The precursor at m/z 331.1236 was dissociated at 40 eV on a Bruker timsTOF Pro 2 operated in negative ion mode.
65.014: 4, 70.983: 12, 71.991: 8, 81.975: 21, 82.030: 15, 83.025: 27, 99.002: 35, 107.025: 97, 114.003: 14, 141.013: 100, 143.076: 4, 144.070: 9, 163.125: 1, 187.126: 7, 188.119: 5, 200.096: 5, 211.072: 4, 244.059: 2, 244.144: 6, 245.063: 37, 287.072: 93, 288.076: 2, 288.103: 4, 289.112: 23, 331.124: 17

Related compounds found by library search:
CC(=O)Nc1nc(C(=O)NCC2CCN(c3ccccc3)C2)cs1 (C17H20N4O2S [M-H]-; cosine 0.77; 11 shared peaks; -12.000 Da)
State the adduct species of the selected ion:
[M-H]-
Elemental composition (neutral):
C16H20N4O2S
Total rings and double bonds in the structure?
9
Q: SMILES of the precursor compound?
c1cc(CN(C)C)c(C)cc1NC(=O)c1csc(NC(C)=O)n1
